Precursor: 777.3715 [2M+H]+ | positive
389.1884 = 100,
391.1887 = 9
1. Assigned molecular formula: C21H28N2O3S
2. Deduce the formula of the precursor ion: C42H57N4O6S2+
3. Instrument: Bruker timsTOF Pro 2
4. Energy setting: 20 eV
5. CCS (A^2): 264.8
